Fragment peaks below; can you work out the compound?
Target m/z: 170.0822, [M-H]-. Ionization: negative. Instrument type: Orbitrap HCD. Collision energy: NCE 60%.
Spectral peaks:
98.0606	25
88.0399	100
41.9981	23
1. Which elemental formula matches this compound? C8H13NO3
2. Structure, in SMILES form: CC(NC(=O)C1CCC1)C(=O)O
